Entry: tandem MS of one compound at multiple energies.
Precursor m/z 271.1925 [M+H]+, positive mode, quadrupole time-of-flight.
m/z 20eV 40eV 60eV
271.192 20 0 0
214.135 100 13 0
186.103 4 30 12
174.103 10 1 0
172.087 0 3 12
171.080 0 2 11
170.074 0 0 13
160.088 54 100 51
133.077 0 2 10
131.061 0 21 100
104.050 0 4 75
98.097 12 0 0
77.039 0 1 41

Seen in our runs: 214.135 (C13H16N3+) tops the low-energy scan, 131.061 (C8H7N2+) tops the high-energy scan.
- Which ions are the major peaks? 214.135 C13H16N3+, 186.103 C11H12N3+, 174.103 C10H12N3+, 172.087 C10H10N3+, 171.080 C10H9N3+, 170.074 C10H8N3+, 160.088 C9H10N3+, 131.061 C8H7N2+
- Give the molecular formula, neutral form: C16H22N4
- Which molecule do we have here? 4-[4-(cyclopropylamino)piperidin-1-yl]-2,6-dimethylpyridine-3-carbonitrile
- Give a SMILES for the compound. Cc1cc(N2CCC(NC3CC3)CC2)c(C#N)c(C)n1
